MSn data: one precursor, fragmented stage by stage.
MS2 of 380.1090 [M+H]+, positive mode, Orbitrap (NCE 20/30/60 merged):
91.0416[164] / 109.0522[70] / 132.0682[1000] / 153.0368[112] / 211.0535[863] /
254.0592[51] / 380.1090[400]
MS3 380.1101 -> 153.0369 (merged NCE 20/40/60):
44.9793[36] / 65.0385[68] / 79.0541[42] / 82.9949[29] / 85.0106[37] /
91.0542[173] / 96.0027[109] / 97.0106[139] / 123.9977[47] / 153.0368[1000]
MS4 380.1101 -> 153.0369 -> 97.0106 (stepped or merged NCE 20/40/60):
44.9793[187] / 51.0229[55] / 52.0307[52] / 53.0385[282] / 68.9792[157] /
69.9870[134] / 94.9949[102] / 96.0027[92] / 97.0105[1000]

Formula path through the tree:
C17H22N3O3S2+ -(C9H13N3O2S)-> C8H9OS+ -(C3H4O)-> C5H5S+
- Elemental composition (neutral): C17H21N3O3S2
- Structure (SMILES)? CCCc1cc(C(=O)NN=C(C)c2ccc(NS(C)(=O)=O)cc2)cs1
- Known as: N-(4-{N-[(5-propyl-3-thienyl)carbonyl]ethanehydrazonoyl}phenyl)methanesulfonamide
